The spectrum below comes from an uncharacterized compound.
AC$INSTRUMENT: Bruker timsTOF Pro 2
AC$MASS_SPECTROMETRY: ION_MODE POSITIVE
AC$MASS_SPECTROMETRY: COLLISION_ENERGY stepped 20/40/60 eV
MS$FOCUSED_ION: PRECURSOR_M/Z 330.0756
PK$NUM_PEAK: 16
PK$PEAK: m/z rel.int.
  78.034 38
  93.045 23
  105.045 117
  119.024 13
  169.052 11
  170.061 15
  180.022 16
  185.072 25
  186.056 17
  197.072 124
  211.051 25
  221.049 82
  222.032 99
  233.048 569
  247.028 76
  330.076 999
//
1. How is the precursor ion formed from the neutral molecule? [M+H]+
2. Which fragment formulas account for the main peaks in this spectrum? 247.028 C12H8ClN2O2+; 233.048 C12H10ClN2O+; 221.049 C11H10ClN2O+; 197.072 C12H9N2O+; 105.045 C6H5N2+
3. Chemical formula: C15H12ClN5O2
4. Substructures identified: amide; benzene ring; pyridine; aryl chloride
5. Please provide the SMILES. O=C(Cn1cncn1)Nc1ccnc(Oc2ccccc2Cl)c1
